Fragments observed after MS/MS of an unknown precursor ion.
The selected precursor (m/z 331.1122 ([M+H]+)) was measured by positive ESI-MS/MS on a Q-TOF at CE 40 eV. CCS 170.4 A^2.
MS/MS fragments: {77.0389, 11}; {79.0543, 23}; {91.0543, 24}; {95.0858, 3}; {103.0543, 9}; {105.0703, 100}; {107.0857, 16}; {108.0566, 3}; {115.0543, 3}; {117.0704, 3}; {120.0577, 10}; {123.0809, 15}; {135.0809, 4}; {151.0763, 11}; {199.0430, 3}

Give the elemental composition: C17H18N2O3S. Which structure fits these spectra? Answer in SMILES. COc1cc(C)c(C)cc1S(=O)(=O)n1c(C)nc2ccccc21.
